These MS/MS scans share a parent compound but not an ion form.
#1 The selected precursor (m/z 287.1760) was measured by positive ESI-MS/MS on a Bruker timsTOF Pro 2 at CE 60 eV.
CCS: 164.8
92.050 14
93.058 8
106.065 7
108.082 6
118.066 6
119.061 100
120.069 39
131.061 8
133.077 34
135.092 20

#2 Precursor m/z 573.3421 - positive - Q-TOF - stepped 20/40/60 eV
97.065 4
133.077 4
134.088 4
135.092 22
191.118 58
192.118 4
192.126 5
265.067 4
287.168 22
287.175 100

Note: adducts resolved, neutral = 286.1687 from 287.1760 as [M+H]+, 286.1674 from 573.3421 as [2M+H]+.
FORMULA: C17H22N2O2
FRAGMENTS: from the [M+H]+ precursor, 135.092 C8H11N2+, 133.077 C8H9N2+, 120.069 C7H8N2+, 119.061 C7H7N2+, 92.050 C6H6N+
SMILES: CC1CN(C(=O)CCC2CC2)c2ccccc2N(C)C1=O
